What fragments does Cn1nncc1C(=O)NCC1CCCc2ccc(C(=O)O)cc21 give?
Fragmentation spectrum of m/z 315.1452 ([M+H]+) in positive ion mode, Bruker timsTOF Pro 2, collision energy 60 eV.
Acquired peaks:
{82.0296, 270} "C4H4NO+";
{91.0552, 391} "C7H7+";
{105.0708, 239} "C8H9+";
{115.0550, 713} "C9H7+";
{117.0707, 330} "C9H9+";
{127.0552, 259} "C10H7+";
{128.0628, 1000} "C10H8+";
{129.0701, 534} "C10H9+";
{130.0756, 373};
{141.0706, 329} "C11H9+";
{142.0778, 236} "C11H10+";
{144.0826, 195} "C10H10N+"
